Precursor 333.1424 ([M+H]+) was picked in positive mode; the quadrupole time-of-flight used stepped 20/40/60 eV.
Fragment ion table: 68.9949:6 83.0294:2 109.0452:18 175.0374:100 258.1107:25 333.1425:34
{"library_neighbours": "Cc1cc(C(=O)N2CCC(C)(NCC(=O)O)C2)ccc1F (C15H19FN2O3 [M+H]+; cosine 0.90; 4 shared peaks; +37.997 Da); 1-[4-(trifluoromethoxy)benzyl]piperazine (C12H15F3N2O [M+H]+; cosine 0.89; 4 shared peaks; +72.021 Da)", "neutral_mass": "332.1348", "candidate_formulas": "C15H19F3N2O3 (+1.0 ppm), C12H20N4O7 (+5.8 ppm), C9H22ClFN6O4 (-7.2 ppm); 62 CHNOPSFCl formulas within 10 ppm", "formula": "C15H19F3N2O3", "precursor_ion": "C15H20F3N2O3+", "fragments": "258.1107 C13H15F3NO+; 175.0374 C8H6F3O+; 68.9949 CF3+", "smiles": "CC1(NCC(=O)O)CCN(Cc2ccc(OC(F)(F)F)cc2)C1", "name": "2-[(3-methyl-1-{[4-(trifluoromethoxy)phenyl]methyl}pyrrolidin-3-yl)amino]acetic acid"}
